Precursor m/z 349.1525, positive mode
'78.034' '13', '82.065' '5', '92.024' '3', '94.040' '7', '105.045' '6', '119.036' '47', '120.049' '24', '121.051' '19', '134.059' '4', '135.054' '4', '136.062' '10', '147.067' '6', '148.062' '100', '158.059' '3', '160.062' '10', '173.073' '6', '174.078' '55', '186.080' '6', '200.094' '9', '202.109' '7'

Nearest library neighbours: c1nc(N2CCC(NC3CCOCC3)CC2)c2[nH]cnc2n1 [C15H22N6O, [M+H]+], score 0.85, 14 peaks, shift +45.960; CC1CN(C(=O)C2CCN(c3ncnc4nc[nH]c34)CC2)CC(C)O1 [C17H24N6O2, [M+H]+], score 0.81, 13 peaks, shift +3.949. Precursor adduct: [M+H]+. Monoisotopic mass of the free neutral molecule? 348.1447. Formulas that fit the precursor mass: C17H16N8O (+1.5 ppm), C22H18F2N2 (+4.1 ppm), C14H28ClF2O3P (+5.6 ppm); 67 CHNOPSFCl formulas within 10 ppm. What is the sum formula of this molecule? C17H16N8O. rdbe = 14. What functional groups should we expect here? pyridine, piperidine, imidazole, pyrimidine. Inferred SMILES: c1ccc(-c2noc(C3CCN(c4ncnc5nc[nH]c45)CC3)n2)nc1. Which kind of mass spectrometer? Bruker timsTOF Pro 2. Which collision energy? 60 eV. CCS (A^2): 174.9.
